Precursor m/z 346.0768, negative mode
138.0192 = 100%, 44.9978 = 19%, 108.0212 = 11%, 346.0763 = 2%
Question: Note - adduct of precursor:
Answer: [M+HCOO]-
Question: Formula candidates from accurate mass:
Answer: C9H15N7OS2 (+2.1 ppm), C13H14ClF2N3O (-2.5 ppm), C12H15NO8 (-3.9 ppm), C7H17FN5O3PS (+4.1 ppm), C10H14F3NO6 (+4.2 ppm); 22 CHNOPSFCl formulas within 5 ppm
Question: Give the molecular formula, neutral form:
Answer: C12H15NO8
Question: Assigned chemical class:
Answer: Organic oxygen compounds > Organooxygen compounds > Carbohydrates and carbohydrate conjugates
Question: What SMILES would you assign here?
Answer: O=[N+]([O-])c1ccc(OC2OC(CO)C(O)C(O)C2O)cc1
Question: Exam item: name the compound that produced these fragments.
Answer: p-Nitrophenyl-alpha-galactopyranoside
Question: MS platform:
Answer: Orbitrap ID-X
Question: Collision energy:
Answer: stepped or merged NCE 15/20/60
